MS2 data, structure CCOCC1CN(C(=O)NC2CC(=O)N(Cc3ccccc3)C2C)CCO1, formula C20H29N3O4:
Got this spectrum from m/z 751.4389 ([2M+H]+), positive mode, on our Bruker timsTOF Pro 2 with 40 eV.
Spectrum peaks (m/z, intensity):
(91.054, 0.02) (C7H7+); (146.118, 0.28) (C7H16NO2+); (172.097, 0.03) (C8H14NO3+); (188.108, 0.47) (C12H14NO+); (189.123, 0.08) (C8H17N2O3+); (231.114, 0.05) (C13H15N2O2+); (376.224, 1.00) (C20H30N3O4+)
Ion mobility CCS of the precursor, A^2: 269.2
